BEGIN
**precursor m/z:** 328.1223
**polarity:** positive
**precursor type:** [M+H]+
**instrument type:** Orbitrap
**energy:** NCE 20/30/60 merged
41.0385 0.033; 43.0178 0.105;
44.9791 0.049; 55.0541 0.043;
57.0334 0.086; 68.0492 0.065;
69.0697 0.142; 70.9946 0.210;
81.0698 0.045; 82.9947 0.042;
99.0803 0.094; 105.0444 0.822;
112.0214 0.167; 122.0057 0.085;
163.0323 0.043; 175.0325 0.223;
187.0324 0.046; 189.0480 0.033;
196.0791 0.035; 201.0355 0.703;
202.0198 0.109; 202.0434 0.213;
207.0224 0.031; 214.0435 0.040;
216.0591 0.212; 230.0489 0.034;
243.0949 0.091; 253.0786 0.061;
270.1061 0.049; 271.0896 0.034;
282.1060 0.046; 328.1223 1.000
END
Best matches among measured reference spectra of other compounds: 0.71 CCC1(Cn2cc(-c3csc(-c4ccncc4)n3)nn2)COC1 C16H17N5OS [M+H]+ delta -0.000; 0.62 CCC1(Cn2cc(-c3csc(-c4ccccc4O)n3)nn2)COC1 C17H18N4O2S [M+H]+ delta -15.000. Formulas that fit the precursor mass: C16H17N5OS (-1.1 ppm), C16H23ClNO2P (-1.4 ppm), C7H17F4N5O5 (-4.8 ppm), C13H24ClFNO3P (-4.9 ppm); 25 CHNOPSFCl formulas within 5 ppm. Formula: C16H17N5OS. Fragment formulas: 202.0434 C10H8N3S+; 201.0355 C10H7N3S+; 105.0444 C6H5N2+. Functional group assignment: pyridine, thiazole. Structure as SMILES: c1cccnc1-c1nc(-c2cn(CC3(CC)COC3)nn2)cs1.
